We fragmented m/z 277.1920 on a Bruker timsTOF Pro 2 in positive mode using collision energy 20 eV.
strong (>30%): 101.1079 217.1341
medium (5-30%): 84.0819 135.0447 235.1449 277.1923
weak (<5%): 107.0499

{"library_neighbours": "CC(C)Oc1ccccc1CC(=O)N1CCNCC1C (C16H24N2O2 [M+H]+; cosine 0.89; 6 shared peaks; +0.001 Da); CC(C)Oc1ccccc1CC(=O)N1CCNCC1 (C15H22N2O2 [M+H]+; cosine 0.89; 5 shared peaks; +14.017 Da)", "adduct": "[M+H]+", "candidate_formulas": "C14H29O3P (-2.6 ppm), C16H24N2O2 (+3.4 ppm), C11H22F2N6 (-9.7 ppm); 9 CHNOPSFCl formulas within 10 ppm", "formula": "C16H24N2O2", "rdbe": "6", "smiles": "CC(C)Oc1ccccc1CC(=O)N1CCC(CN)C1"}
